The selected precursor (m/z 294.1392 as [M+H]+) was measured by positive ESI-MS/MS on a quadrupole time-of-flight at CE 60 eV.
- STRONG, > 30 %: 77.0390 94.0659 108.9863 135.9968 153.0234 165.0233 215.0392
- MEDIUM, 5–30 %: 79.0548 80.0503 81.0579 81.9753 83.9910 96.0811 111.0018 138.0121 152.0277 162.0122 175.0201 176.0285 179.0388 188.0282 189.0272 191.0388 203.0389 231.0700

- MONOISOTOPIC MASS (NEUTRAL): 293.1310
- Composition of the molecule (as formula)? C13H19N5OS
- Report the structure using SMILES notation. CN(C)CC1(O)CCCN(c2ncnc3scnc23)C1
